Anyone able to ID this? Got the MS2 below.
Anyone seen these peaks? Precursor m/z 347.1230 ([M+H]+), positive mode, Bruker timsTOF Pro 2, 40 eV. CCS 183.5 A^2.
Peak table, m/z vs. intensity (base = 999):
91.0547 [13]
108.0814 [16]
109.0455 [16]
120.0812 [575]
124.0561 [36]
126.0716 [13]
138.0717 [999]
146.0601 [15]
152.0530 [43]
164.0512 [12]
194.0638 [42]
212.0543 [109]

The [M+H]+ assignment implies a neutral mass of 347.1230 - 1.0073 = 346.1157 Da.
10 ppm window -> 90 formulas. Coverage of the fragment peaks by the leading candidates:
C11H19FN8S2 -0.3 ppm, 100%
C18H19FN2O2S +1.7 ppm, 100%
C10H15FN8O5 +2.3 ppm, 100%
C15H18ClF3N4 -4.3 ppm, 100%
C18H19FN2O2S and C11H19FN8S2 explain the fragments about equally well. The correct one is C18H19FN2O2S (+1.7 ppm, RDBE 10).
Fragment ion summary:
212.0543 C10H11FNOS+, loss of C8H9NO
194.0638 C10H12NOS+, loss of C8H8FNO
152.0530 C8H10NS+, loss of C10H10FNO2
138.0717 C8H9FN+, loss of C10H11NO2S
124.0561 C7H7FN+, loss of C11H13NO2S
120.0812 C8H10N+, loss of C10H10FNO2S
Possible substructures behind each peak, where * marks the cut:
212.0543 *CSCC(=O)N(C)c1ccccc1F
194.0638 *CSCC(=O)Nc1ccc(C)cc1
124.0561 *N(C)c1ccccc1F
Final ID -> Cc1ccc(NC(=O)CSCC(=O)N(C)c2ccccc2F)cc1 | C18H19FN2O2S
